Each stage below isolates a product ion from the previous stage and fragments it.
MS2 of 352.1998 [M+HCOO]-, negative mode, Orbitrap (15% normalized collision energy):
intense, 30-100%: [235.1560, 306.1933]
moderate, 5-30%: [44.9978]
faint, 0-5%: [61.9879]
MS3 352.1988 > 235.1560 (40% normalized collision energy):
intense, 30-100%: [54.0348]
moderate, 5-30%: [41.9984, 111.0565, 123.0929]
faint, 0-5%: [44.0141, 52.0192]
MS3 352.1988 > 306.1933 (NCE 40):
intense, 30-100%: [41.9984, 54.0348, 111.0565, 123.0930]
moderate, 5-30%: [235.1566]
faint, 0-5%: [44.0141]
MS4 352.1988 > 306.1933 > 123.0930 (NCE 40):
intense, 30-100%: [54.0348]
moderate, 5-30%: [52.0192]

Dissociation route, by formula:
C16H26N5O4- -(C4H7NO3)-> C12H19N4O-
C16H26N5O4- -(CH2O2)-> C15H24N5O2- -(C8H13N3O2)-> C7H11N2-
Formula	C15H25N5O2
Smiles	CCNC(=O)N1CCC(NC(=O)c2cc(C(C)C)nn2C)C1
